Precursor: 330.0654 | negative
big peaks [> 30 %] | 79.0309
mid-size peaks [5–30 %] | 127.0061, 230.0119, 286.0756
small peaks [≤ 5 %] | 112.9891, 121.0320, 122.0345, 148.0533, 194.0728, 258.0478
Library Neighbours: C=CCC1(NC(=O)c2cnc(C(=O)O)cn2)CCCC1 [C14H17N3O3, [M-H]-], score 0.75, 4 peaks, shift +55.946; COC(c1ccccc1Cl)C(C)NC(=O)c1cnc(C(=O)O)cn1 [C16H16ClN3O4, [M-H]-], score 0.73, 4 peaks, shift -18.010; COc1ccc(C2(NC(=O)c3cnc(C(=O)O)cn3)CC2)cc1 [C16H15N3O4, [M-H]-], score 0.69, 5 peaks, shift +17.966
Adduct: [M-H]-
Neutral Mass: 331.0724
Candidate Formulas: C16H14ClN3O3 (+0.9 ppm), C7H15F5N3O4P (+1.9 ppm), C11H20ClF2N3S2 (-8.6 ppm); 73 CHNOPSFCl formulas within 10 ppm
Formula: C16H14ClN3O3
Fragments: 286.0756 C15H13ClN3O-; 79.0309 C4H3N2-
Groups: carboxylic acid, amide, benzene ring, aryl chloride
Name: 5-{[1-(2-chlorophenyl)cyclobutyl]carbamoyl}pyrazine-2-carboxylic acid
Smiles: c1ccc(Cl)c(C2(NC(=O)c3cnc(C(=O)O)cn3)CCC2)c1
Instrument: Bruker timsTOF Pro 2
Collision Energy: 40 eV
Ccs: 187.7
